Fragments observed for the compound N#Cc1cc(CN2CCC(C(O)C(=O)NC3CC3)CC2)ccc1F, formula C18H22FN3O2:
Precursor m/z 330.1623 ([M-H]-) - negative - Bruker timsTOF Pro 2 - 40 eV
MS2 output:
120.026(100%) C7H3FN-,
122.042(67%) C7H5FN-,
134.041(61%) C8H5FN-,
141.046(22%) C9H5N2-,
161.051(61%) C9H6FN2-,
199.068(14%) C12H8FN2-,
227.101(45%) C14H12FN2-,
245.110(83%) C14H14FN2O-
